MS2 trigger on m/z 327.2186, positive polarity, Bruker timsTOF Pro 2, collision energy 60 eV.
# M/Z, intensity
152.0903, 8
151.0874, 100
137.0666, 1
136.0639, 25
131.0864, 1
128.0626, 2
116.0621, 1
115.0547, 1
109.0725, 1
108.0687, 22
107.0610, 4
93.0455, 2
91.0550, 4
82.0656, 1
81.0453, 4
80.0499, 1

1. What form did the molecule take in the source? [M+H]+
2. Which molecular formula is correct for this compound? C19H26N4O
3. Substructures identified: amide; primary amine; benzene ring; pyrrolidine; pyrazole
4. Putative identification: 1-[(3R,4R)-1-[1-methyl-5-(propan-2-yl)-1H-pyrazole-3-carbonyl]-4-phenylpyrrolidin-3-yl]methanamine
5. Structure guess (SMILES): c1ccccc1C1CN(C(=O)c2cc(C(C)C)n(C)n2)CC1CN
